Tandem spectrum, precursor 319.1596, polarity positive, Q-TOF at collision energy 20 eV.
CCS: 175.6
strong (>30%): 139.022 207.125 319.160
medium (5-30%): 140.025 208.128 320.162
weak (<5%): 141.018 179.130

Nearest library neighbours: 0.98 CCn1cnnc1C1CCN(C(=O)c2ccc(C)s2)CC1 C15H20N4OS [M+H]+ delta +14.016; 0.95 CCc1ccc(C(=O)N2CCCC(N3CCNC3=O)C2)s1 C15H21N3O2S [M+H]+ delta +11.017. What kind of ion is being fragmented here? [M+H]+. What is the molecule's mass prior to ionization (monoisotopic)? 318.1514. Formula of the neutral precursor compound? C16H22N4OS. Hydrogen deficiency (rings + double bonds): 8. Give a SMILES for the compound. CCc1ccc(C(=O)N2CCC(c3nncn3CC)CC2)s1.
